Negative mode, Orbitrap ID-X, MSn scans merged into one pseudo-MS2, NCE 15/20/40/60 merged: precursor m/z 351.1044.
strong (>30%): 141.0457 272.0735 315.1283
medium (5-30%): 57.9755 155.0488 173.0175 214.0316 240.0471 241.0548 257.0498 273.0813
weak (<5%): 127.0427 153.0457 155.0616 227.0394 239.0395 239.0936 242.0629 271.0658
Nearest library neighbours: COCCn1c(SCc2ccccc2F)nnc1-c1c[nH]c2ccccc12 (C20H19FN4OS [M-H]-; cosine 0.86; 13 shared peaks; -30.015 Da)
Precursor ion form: [M+Cl]-
Molecular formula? C16H20N4OS
Note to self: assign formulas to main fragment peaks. 315.1283 C16H19N4OS-; 272.0735 C13H12N4OS-; 214.0316 C10H6N4S-
Substructures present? methoxy; thioether; benzene ring; indole
Report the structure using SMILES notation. COCCn1c(SC(C)C)nnc1-c1c[nH]c2ccccc12
